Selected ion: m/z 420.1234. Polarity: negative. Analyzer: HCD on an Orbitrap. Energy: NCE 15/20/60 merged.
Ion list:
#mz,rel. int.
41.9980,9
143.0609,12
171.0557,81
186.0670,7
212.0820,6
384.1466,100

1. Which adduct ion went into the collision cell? [M+Cl]-
2. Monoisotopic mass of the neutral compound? 385.1539
3. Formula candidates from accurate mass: C22H19N5O2 (+0.3 ppm), C15H24F4N3O2P (-0.6 ppm), C11H22ClF2N9O2 (-3.4 ppm); 45 CHNOPSFCl formulas within 5 ppm
4. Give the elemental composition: C22H19N5O2
5. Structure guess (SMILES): c1(-c2ccccc2)cc(C(=O)NCCn2nc(-c3ccccc3)ccc2=O)[nH]n1
